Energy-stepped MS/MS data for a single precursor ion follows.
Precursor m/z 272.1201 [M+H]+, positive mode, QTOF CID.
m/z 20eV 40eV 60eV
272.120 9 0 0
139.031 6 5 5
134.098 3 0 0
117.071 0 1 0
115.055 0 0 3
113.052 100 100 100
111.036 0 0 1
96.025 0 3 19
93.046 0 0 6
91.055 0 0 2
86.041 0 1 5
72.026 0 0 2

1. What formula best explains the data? C15H14FN3O
2. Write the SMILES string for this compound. O=C(Nc1ccncc1F)NC1CC1c1ccccc1
3. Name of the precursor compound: 1-(3-fluoropyridin-4-yl)-3-(2-phenylcyclopropyl)urea
